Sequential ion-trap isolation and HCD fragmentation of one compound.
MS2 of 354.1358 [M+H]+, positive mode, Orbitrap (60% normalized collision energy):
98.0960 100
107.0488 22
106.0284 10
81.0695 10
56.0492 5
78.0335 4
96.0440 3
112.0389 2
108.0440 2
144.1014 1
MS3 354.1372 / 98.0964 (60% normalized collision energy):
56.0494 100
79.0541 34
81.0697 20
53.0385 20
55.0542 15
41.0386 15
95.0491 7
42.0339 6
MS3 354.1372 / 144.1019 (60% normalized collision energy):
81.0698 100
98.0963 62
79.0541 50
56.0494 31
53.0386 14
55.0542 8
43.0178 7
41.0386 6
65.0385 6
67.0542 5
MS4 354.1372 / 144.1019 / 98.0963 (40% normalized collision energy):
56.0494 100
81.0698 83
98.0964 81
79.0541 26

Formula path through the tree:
C17H24NO5S+, minus C11H12O5S gives C6H12N+
C17H24NO5S+, minus C10H10O3S gives C7H14NO2+, minus CH2O2 gives C6H12N+
What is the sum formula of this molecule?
C17H23NO5S
2D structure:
C(=O)(O)C1(NC(=O)Cc2ccc(S(=O)(=O)CC)cc2)CCCCC1
